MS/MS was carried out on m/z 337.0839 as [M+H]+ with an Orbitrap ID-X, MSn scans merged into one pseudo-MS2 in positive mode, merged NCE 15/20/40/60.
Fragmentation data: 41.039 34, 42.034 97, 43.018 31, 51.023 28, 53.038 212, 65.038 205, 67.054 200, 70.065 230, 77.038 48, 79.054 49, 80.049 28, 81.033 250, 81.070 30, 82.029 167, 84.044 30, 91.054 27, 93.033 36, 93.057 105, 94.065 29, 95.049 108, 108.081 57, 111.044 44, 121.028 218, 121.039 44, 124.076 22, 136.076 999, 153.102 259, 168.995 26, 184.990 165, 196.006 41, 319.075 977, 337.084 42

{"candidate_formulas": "C9H21ClN2O7S (+2.5 ppm), C14H18ClFO6 (-2.9 ppm), C17H13N4O2P (-2.9 ppm), C15H16N2O5S (-4.1 ppm); 51 CHNOPSFCl formulas within 5 ppm", "formula": "C15H16N2O5S", "precursor_ion": "C15H17N2O5S+", "fragments": "319.075 C15H15N2O4S+, 153.102 C8H13N2O+, 136.076 C8H10NO+, 81.033 C5H5O+, 70.065 C4H8N+", "diagnostic_ions": "70.065 = pyrrolinium (proline/pyrrolidine immonium)", "smiles": "Cc1cc(C2CCCN2S(=O)(=O)c2ccccc2C(=O)O)on1"}
